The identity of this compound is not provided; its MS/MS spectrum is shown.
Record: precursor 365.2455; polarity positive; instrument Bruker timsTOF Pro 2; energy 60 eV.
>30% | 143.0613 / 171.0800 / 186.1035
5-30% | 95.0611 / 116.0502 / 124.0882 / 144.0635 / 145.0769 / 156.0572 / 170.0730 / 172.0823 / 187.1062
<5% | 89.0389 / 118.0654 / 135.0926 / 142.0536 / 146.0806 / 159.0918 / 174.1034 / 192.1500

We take [M+H]+, so the intact neutral weighs 365.2455 - 1.0073 = 364.2382 Da.
27 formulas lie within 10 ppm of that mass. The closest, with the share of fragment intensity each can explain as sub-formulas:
C18H37O5P +1.0 ppm, 56%
C18H29FN6O -1.3 ppm, 88%
C21H28N6 +1.9 ppm, 91%
C25H32O2 -5.5 ppm, 49%
C18H32N6S -7.4 ppm, 87%
The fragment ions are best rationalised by C21H28N6 (delta +1.9 ppm, RDBE 11).
Key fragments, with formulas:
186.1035 C11H12N3+, loss of C10H17N3
171.0800 C10H9N3+, loss of C11H20N3
170.0730 C10H8N3+, loss of C11H21N3
156.0572 C9H6N3+, loss of C12H23N3
145.0769 C9H9N2+, loss of C12H20N4
143.0613 C9H7N2+, loss of C12H22N4
124.0882 C6H10N3+, loss of C15H19N3
116.0502 C8H6N+, loss of C13H23N5
95.0611 C5H7N2+, loss of C16H22N4
The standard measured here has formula C21H28N6 and structure Cc1cccc2c(N(C)CC3CCCN(C)C3c3cnn(C)c3)ncnc12.
